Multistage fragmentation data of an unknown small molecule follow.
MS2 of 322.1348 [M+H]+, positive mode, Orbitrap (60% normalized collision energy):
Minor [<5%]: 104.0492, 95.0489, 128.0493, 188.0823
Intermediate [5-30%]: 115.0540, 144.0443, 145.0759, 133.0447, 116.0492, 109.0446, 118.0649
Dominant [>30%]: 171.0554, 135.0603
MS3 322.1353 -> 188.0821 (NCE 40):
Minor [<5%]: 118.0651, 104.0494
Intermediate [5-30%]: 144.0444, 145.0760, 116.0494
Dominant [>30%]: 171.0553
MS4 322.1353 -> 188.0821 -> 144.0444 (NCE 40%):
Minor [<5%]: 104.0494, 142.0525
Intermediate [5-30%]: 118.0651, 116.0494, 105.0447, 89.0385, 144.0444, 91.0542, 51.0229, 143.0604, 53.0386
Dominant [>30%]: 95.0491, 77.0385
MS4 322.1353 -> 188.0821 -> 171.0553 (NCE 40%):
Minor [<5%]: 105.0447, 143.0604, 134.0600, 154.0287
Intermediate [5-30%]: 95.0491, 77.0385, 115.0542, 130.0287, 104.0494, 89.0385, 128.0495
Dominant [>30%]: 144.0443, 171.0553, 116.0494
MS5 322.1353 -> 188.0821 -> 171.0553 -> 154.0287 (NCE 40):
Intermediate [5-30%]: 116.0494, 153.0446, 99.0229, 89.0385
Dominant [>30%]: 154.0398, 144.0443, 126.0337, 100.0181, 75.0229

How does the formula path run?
C19H17FN3O+ -(C9H7F)-> C10H10N3O+ -(CH4N2)-> C9H6NO+
C19H17FN3O+ -(C9H7F)-> C10H10N3O+ -(H3N)-> C10H7N2O+ -(H3N)-> C10H4NO+
formula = C19H16FN3O
smiles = O=C(NC1CCc2ccc(F)cc21)c1cn[nH]c1-c1ccccc1
